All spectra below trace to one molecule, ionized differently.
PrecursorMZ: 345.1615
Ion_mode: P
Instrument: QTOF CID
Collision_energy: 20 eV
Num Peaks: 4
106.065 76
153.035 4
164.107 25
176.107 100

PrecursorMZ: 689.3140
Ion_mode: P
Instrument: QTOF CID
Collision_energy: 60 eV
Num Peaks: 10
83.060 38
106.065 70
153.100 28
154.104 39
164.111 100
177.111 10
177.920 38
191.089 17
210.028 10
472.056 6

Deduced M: 344.1542 from 345.1615 as [M+H]+, 344.1534 from 689.3140 as [2M+H]+.
Question: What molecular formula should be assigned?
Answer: C19H21FN2O3
Question: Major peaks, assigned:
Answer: from the [2M+H]+ precursor, 106.065 C7H8N+
Question: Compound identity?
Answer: 4-fluoro-3-methoxy-N-{[4-(2-methylpropanamido)phenyl]methyl}benzamide
Question: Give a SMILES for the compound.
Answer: c1(C(=O)NCc2ccc(NC(=O)C(C)C)cc2)ccc(F)c(OC)c1
